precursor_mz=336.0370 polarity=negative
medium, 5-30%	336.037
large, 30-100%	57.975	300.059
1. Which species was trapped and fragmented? [M+Cl]-
2. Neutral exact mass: 301.0667
3. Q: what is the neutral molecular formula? C10H15N5O2S2
4. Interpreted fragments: 300.059 C10H14N5O2S2-, 57.975 CNS-
5. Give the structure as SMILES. NC(=O)C1CCN(C(=O)CSc2nnc(N)s2)CC1
6. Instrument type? Orbitrap ID-X
7. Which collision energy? stepped or merged NCE 15/20/60
